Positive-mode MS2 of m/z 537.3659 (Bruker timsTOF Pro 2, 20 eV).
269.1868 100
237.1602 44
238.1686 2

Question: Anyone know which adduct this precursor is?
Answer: [2M+H]+
Question: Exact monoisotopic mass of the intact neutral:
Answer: 268.1787
Question: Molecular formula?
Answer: C14H24N2O3
Question: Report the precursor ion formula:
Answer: C28H49N4O6+
Question: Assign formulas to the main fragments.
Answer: 269.1868 C14H25N2O3+; 237.1602 C13H21N2O2+
Question: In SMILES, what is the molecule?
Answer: COC(C1CC1)C(C)NC(=O)C1CCCCC(=O)N1
